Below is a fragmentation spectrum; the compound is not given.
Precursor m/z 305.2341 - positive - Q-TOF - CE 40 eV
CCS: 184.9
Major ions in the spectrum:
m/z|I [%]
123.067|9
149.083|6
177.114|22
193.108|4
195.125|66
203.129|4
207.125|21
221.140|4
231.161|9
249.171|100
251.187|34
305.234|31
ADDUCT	[M+H]+
NEUTRAL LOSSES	C4H8 (butene) to 249.171
FORMULA	C17H28N4O
SMILES	O(C1CCN(c2cc(NCC3CC3)ncn2)CC1)C(C)(C)C
